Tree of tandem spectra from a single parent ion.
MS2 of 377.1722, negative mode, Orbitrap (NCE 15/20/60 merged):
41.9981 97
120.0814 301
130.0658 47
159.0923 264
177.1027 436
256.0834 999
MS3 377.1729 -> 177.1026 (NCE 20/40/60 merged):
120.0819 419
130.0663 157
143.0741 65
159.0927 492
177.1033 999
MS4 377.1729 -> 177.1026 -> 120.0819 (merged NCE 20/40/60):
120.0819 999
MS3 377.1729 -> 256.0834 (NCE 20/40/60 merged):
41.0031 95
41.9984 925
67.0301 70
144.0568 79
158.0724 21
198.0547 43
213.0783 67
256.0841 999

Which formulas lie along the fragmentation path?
C20H21N6O2- -(C10H8N4O)-> C10H13N2O- -(C2H3NO)-> C8H10N-
C20H21N6O2- -(C8H11N)-> C12H10N5O2-
Name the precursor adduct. [M-H]-. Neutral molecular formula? C20H22N6O2. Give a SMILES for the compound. Cc1cccc(C)c1NC(=O)CNC(=O)NCc1ccnc(-n2ccnc2)c1.
